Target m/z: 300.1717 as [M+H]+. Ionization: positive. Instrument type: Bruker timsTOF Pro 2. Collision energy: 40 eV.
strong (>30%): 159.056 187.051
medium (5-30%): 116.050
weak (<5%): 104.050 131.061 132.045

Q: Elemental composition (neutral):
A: C17H21N3O2
Q: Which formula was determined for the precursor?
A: C17H22N3O2+
Q: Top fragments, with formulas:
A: 187.051 C10H7N2O2+; 159.056 C9H7N2O+; 116.050 C8H6N+
Q: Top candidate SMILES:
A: CC1CCCN(C(=O)c2cccc(-n3cc[nH]c3=O)c2)CC1
